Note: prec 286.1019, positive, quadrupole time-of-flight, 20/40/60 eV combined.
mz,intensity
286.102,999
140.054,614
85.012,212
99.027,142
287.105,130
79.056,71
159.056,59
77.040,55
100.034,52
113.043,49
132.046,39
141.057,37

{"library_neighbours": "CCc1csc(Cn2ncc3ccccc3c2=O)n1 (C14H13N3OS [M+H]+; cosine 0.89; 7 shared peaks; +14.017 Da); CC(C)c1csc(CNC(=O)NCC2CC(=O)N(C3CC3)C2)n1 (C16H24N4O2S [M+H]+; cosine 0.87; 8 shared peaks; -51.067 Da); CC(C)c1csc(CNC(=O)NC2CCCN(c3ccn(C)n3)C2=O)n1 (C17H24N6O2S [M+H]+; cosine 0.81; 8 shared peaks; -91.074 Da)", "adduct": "[M+H]+", "neutral_mass": "285.0936", "formula": "C15H15N3OS", "fragments": "159.056 C9H7N2O+; 140.054 C7H10NS+; 77.040 C6H5+", "rdbe": "10", "smiles": "CC(C)c1csc(Cn2ncc3ccccc3c2=O)n1", "name": "2-{[4-(propan-2-yl)-1,3-thiazol-2-yl]methyl}-1,2-dihydrophthalazin-1-one"}
